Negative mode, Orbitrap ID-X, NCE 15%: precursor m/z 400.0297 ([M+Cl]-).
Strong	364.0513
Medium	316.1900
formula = C16H16ClN3O3S
fragments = 364.0513 C16H15ClN3O3S-
smiles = Cc1ccccc1N1C(=O)c2cc(S(N)(=O)=O)c(Cl)cc2NC1C
name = BIDD:GT0410
